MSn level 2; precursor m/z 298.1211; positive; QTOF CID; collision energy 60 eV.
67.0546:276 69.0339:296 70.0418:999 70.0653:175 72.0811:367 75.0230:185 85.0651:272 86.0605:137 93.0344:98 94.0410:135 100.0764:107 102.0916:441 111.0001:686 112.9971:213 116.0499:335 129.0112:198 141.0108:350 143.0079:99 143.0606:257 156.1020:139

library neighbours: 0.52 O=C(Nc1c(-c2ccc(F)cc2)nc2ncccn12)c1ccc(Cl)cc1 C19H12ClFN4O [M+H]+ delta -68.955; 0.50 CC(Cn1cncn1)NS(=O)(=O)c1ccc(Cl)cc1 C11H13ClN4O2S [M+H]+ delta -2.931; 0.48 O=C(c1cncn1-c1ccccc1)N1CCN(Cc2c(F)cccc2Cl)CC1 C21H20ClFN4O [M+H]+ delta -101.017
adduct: [M+H]+
candidate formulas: C14H12FN7 (0.0 ppm), C15H20ClNO3 (+2.2 ppm), C8H14F3N7O2 (-7.7 ppm), C12H24ClNO3S (-9.2 ppm); 32 CHNOPSFCl formulas within 10 ppm
formula: C15H20ClNO3
precursor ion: C15H21ClNO3+
smiles: CC(C)(Oc1cccc(Cl)c1)C(=O)NCC1CCOC1
